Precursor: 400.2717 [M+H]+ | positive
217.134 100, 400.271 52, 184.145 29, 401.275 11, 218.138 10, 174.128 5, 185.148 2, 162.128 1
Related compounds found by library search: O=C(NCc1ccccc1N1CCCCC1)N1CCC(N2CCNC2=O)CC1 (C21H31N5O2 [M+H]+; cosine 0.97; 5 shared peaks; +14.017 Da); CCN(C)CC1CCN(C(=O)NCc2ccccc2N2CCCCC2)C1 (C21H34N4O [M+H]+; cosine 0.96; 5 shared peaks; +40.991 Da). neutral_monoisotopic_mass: 399.2634. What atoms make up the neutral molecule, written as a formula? C22H33N5O2. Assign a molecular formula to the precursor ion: C22H34N5O2+. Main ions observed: 217.134 C13H17N2O+; 184.145 C9H18N3O+; 174.128 C12H16N+. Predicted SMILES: O=C(NCc1ccccc1N1CCCCC1)N1CCC(N2CCCNC2=O)CC1. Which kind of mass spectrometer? Bruker timsTOF Pro 2. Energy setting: 20 eV. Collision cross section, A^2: 193.1.
